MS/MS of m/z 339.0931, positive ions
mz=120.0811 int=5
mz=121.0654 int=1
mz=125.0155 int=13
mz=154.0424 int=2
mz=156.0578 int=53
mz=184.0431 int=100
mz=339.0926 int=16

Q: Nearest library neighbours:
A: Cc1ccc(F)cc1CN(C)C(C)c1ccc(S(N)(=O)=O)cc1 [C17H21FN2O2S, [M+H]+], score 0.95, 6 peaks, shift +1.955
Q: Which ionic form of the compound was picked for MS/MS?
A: [M+H]+
Q: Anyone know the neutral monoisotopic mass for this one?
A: 338.0856
Q: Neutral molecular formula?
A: C16H19ClN2O2S
Q: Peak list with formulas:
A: 184.0431 C8H10NO2S+, 156.0578 C8H11ClN+, 125.0155 C7H6Cl+, 120.0811 C8H10N+
Q: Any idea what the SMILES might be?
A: C(C)(c1ccc(S(N)(=O)=O)cc1)N(C)Cc1cccc(Cl)c1
Q: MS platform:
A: Bruker timsTOF Pro 2
Q: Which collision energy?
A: 20 eV
Q: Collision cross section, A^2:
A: 183.9
